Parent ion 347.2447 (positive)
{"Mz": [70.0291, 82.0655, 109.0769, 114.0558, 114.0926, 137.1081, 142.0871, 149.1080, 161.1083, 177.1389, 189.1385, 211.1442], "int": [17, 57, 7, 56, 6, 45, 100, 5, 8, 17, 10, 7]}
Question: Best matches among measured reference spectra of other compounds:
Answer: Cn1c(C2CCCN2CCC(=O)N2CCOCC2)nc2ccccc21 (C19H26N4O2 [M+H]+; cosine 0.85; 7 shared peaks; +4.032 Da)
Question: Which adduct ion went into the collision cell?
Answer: [M+H]+
Question: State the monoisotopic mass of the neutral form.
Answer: 346.2369
Question: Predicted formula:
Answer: C19H30N4O2
Question: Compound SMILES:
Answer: Cn1c(C2CCCN2CCC(=O)N2CCOCC2)nc2c1CCCC2
Question: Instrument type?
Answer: Bruker timsTOF Pro 2
Question: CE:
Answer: 60 eV
Question: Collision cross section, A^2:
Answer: 186.8
